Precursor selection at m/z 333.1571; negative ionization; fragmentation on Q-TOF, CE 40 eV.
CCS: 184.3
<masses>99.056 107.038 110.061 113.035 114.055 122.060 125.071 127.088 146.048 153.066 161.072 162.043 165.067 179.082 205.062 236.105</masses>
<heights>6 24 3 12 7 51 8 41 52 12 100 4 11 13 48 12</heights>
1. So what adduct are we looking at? [M-H]-
2. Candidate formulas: C16H22N4O4 (+0.8 ppm), C13H23FN4O5 (-2.6 ppm), C14H19FN8O (-6.6 ppm), C12H18N10O2 (+8.8 ppm); 33 CHNOPSFCl formulas within 10 ppm
3. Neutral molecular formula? C16H22N4O4
4. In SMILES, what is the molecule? CNC(=O)C1CCCN1C(=O)CNC(=O)c1cc(C)nc(OC)c1
5. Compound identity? 2-methoxy-6-methyl-N-{2-[2-(methylcarbamoyl)pyrrolidin-1-yl]-2-oxoethyl}pyridine-4-carboxamide
